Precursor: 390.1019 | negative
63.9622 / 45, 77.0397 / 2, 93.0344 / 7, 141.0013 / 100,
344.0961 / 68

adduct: [M+HCOO]-
formula: C18H19NO4S
fragments: 344.0961 C18H18NO4S-; 141.0013 C6H5O2S-; 63.9622 O2S-
rdbe: 10
name: N-(3-acetylphenyl)-4-(benzenesulfonyl)butanamide
smiles: c1ccccc1S(=O)(=O)CCCC(=O)Nc1cccc(C(C)=O)c1
instrument: Orbitrap ID-X, MSn scans merged into one pseudo-MS2
collision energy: NCE 15/20/40/60 merged
